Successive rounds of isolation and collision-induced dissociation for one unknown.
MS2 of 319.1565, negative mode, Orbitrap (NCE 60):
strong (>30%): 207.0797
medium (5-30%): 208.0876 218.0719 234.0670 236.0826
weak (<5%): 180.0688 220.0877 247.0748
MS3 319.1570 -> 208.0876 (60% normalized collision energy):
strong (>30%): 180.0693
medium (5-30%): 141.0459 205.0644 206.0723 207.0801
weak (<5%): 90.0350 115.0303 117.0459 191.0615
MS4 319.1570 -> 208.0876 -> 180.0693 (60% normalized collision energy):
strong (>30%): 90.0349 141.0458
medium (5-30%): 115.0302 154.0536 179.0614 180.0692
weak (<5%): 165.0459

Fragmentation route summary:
C19H19N4O- -(C6H9NO)-> C13H10N3- -(CH2N)-> C12H8N2-
By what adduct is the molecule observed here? [M-H]-
Which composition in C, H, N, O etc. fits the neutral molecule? C19H20N4O
Structure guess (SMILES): CN1CCCC1C(=O)Nc1ccc(-c2nc3ccccc3[nH]2)cc1
